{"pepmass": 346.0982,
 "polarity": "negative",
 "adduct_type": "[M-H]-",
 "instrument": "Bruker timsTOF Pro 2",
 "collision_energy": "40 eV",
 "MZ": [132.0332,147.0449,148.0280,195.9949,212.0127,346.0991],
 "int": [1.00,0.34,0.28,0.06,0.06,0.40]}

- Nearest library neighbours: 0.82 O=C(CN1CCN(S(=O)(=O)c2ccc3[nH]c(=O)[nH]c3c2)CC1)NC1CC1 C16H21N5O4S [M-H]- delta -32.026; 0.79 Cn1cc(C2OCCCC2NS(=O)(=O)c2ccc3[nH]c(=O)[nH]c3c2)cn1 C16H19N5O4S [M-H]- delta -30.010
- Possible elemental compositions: C14H25Cl2F2NS (+0.6 ppm), C15H17N5O3S (+0.8 ppm), C12H16ClF2N7O (-5.2 ppm), C9H22ClN5O5S (+7.1 ppm); 81 CHNOPSFCl formulas within 10 ppm
- Top-ranked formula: C15H17N5O3S
- Peak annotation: 212.0127 C7H6N3O3S-
- Compound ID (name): N-({5H,6H,7H,8H-imidazo[1,2-a]pyridin-2-yl}methyl)-2-oxo-2,3-dihydro-1H-1,3-benzodiazole-5-sulfonamide
- Propose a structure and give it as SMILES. O=c1[nH]c2ccc(S(=O)(=O)NCc3cn4c(n3)CCCC4)cc2[nH]1
